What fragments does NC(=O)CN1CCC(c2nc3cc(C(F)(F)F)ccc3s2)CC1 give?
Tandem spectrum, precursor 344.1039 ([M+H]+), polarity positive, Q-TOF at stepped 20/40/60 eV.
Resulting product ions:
81.0574 = 3 = C5H7N+, 94.0655 = 3 = C6H8N+, 96.0810 = 53 = C6H10N+, 204.0098 = 2 = C8H5F3NS+, 216.0094 = 4 = C9H5F3NS+, 241.0176 = 28, 243.0178 = 2, 244.0408 = 4 = C11H9F3NS+, 254.0246 = 4 = C12H7F3NS+, 255.0313 = 3, 256.0408 = 79 = C12H9F3NS+, 258.0380 = 6, 270.0562 = 5 = C13H11F3NS+, 299.0832 = 54 = C14H14F3N2S+, 301.0810 = 4, 344.1048 = 100 = C15H17F3N3OS+
Collision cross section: 175.3
